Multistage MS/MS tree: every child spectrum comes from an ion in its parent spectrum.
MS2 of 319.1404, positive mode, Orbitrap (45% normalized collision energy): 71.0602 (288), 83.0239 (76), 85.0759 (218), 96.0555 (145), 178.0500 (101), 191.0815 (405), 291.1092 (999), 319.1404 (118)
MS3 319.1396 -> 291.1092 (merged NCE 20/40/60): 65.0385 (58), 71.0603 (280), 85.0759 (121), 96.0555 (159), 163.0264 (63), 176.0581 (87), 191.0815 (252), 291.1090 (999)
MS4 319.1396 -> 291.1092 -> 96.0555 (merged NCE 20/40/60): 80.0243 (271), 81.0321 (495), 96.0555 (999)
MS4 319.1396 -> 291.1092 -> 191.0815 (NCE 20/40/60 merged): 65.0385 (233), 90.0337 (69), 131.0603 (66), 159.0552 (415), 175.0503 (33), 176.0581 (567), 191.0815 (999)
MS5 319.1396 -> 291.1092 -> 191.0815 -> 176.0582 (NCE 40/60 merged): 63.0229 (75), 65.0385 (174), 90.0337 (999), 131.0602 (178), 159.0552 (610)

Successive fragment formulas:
C15H19N4O4+ -(C2H4)-> C13H15N4O4+
ADDUCT	[M+H]+
FORMULA	C15H18N4O4
SMILES	CCOC(=O)c1ccc(Oc2nc(OC)nc(N(C)C)n2)cc1
